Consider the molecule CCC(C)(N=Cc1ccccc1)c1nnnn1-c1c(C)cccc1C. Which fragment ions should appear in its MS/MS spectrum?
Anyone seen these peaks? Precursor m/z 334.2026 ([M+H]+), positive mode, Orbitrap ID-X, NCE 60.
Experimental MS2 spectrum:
{160.112, 0.58} [C11H14N+] {148.076, 0.04} {143.085, 0.05} [C11H11+] {131.073, 0.05} [C9H9N+] {130.065, 0.33} [C9H8N+] {128.062, 0.10} [C10H8+] {117.057, 0.04} {106.065, 0.06} [C7H8N+] {105.070, 0.33} [C8H9+] {104.049, 0.07} [C7H6N+] {103.054, 0.19} [C8H7+] {95.049, 0.05} {91.054, 1.00} [C7H7+] {82.065, 0.04} [C5H8N+] {79.054, 0.13} [C6H7+] {55.054, 0.44} [C4H7+]
